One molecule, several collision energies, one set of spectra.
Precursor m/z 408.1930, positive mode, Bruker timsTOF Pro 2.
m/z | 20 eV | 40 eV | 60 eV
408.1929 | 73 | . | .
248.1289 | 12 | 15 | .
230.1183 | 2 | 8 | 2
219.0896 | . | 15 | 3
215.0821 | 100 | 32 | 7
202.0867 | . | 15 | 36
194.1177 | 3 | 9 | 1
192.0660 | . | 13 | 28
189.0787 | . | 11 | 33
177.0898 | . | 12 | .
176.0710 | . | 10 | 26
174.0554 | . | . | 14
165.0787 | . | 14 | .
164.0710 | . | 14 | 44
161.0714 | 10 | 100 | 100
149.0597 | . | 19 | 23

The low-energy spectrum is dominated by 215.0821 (C12H11N2O2+), the high-energy spectrum by 161.0714 (C9H9N2O+).
The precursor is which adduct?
[M+H]+
Main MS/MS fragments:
248.1289 C14H18NO3+, 215.0821 C12H11N2O2+, 202.0867 C12H12NO2+, 192.0660 C10H10NO3+, 189.0787 C11H11NO2+, 177.0898 C11H13O2+, 176.0710 C10H10NO2+, 174.0554 C10H8NO2+
Candidate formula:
C23H25N3O4
Translate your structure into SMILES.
CCOc1cc2c(cc1NC(=O)CCn1cnc3c(C)cccc3c1=O)OC(C)C2
Name:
N-(5-ethoxy-2-methyl-2,3-dihydro-1-benzofuran-6-yl)-3-(8-methyl-4-oxo-3,4-dihydroquinazolin-3-yl)propanamide
